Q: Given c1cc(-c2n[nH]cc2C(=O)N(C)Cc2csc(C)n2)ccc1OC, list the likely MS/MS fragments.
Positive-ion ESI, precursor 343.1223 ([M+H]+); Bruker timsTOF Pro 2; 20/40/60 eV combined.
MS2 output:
#mz, intensity, Ion
343.1226, 7, C17H19N4O2S+
312.0808, 3, C16H14N3O2S+
201.0665, 100, C11H9N2O2+
186.0431, 6, C10H6N2O2+
174.0556, 13, 
158.0481, 9, C9H6N2O+
146.0606, 12, 
143.0643, 19, C6H11N2S+
112.0222, 17, C5H6NS+
